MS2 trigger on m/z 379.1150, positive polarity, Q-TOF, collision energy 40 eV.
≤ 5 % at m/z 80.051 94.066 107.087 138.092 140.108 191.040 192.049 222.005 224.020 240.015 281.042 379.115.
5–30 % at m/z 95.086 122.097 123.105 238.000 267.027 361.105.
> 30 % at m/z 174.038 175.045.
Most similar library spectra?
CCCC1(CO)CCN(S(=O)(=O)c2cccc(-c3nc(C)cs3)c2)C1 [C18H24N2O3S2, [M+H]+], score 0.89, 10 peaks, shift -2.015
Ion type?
[M+H]+
What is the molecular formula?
C18H22N2O3S2
Fragment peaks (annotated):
361.105 C18H21N2O2S2+; 267.027 C11H11N2O2S2+; 238.000 C10H8NO2S2+; 175.045 C10H9NS+; 174.038 C10H8NS+; 123.105 C8H13N+; 122.097 C8H12N+; 95.086 C7H11+
Any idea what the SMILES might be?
Cc1csc(-c2cccc(S(=O)(=O)N3CC4CCCC(C3)C4O)c2)n1
Chemical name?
3-[3-(4-methyl-1,3-thiazol-2-yl)benzenesulfonyl]-3-azabicyclo[3.3.1]nonan-9-ol
